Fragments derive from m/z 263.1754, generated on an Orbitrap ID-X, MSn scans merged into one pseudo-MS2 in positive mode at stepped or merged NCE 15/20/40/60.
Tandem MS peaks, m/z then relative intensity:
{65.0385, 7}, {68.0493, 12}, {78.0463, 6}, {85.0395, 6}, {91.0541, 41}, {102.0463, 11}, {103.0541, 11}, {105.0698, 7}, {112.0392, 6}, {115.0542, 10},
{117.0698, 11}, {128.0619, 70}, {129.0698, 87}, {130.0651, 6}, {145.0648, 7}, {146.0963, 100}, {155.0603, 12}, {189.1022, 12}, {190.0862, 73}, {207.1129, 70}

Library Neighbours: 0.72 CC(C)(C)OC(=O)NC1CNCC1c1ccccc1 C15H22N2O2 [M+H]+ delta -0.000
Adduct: [M+H]+
Neutral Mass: 262.1681
Formula: C15H22N2O2
Fragments: 207.1129 C11H15N2O2+, 190.0862 C11H12NO2+, 146.0963 C10H12N+, 129.0698 C10H9+, 128.0619 C10H8+
Rdbe: 6
Smiles: CC(C)(C)OC(=O)N1CC(N)C(c2ccccc2)C1
